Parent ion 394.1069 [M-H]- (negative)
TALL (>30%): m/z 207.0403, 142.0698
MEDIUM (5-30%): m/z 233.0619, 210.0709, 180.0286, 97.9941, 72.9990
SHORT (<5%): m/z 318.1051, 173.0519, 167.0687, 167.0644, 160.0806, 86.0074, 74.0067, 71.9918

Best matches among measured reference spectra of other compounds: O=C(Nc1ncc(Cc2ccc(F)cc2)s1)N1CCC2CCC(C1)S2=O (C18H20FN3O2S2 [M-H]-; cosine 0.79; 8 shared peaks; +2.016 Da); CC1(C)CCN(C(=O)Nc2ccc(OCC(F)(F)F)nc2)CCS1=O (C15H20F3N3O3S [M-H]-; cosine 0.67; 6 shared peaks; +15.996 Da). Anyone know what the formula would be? C18H22FN3O2S2. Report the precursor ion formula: C18H21FN3O2S2-. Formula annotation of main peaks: 207.0403 C10H8FN2S-; 142.0698 C7H12NS-; 97.9941 C3H2N2S-. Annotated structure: CC1(C)CCN(C(=O)Nc2ncc(Cc3ccc(F)cc3)s2)CCS1=O. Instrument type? Bruker timsTOF Pro 2. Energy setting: 40 eV. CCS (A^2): 200.4.
